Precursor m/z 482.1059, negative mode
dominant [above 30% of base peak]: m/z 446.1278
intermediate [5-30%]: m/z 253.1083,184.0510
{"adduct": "[M+Cl]-", "formula": "C23H21N5O3S", "name": "Amuvatinib", "smiles": "S=C(NCc1ccc2c(c1)OCO2)N1CCN(c2ncnc3c2oc2ccccc23)CC1", "instrument": "Orbitrap ID-X", "collision_energy": "NCE 15/20/60 merged"}
